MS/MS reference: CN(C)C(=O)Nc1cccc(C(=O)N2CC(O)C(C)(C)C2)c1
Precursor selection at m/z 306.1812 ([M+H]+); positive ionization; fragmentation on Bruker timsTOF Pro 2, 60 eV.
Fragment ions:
strong (>30%): 90.034 118.029 146.025
weak (<5%): 72.045
